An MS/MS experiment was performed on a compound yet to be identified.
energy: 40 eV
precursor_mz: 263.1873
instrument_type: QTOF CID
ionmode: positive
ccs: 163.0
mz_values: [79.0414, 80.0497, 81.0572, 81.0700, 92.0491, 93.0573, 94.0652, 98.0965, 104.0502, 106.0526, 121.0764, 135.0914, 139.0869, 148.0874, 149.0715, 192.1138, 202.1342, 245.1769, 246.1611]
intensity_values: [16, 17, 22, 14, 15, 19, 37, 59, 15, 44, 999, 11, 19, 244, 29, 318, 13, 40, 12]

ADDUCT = [M+H]+
FORMULA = C14H22N4O
SMILES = CN(C)c1ccnc(C(=O)N2CCNC(C)(C)C2)c1
NAME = 2-(3,3-dimethylpiperazine-1-carbonyl)-N,N-dimethylpyridin-4-amine
